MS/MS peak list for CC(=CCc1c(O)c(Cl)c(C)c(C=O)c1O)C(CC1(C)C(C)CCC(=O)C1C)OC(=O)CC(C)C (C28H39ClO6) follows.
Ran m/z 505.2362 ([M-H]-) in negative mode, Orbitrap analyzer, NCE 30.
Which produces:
**S >30%** 101.0607 [C5H9O2-] 403.1661 [C23H28ClO4-]
**W <5%** 265.0625 [C14H14ClO3-]
